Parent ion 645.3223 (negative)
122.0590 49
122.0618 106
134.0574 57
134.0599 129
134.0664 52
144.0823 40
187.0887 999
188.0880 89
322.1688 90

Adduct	[2M-H]-
Neutral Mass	323.1634
Formula	C19H21N3O2
Smiles	CCn1cc(C(=O)NCc2c(C)cc(C)[nH]c2=O)c2ccccc21
Instrument	Bruker timsTOF Pro 2
Collision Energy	60 eV
Ccs	243.5
